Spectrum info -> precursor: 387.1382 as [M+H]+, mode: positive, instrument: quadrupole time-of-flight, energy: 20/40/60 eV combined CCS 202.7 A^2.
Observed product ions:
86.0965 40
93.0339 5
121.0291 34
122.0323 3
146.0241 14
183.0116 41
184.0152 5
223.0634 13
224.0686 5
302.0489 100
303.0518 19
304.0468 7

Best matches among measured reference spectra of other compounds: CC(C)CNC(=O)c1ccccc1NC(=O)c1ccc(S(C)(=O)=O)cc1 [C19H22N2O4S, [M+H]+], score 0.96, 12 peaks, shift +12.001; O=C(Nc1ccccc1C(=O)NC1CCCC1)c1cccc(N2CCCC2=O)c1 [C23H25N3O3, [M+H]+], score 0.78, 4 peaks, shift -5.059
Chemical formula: C20H22N2O4S
Identify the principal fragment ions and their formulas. 302.0489 C15H12NO4S+, 183.0116 C8H7O3S+, 86.0965 C5H12N+
Any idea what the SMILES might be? CS(=O)(=O)c1ccc(C(=O)Nc2ccccc2C(=O)NC2CCCC2)cc1
Name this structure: N-[2-(cyclopentylcarbamoyl)phenyl]-4-methanesulfonylbenzamide
